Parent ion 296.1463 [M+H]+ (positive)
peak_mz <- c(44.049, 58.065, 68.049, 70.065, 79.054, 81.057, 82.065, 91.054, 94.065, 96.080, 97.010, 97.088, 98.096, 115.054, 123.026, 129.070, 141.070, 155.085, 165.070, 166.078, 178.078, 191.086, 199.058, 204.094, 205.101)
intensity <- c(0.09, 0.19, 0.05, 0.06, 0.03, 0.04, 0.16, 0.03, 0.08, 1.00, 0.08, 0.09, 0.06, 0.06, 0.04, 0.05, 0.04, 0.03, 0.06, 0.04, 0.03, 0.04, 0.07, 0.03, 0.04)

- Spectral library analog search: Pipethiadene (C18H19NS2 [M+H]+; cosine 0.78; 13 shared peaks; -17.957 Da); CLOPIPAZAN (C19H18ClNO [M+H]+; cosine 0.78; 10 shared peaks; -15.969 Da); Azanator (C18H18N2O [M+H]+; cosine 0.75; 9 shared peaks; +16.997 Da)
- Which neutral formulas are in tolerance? C9H19F2N7S (-0.2 ppm), C19H21NS (-1.5 ppm), C8H18FN7O4 (-4.8 ppm); 9 CHNOPSFCl formulas within 5 ppm
- MolecularFormula: C19H21NS
- Write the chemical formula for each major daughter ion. 97.088 C6H11N+, 96.080 C6H10N+, 82.065 C5H8N+, 58.065 C3H8N+, 44.049 C2H6N+
- Assigned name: Pizotifen
- Top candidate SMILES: CN1CCC(=C2c3ccccc3CCc3sccc32)CC1
- Instrument: Orbitrap ID-X
- CE: NCE 60%
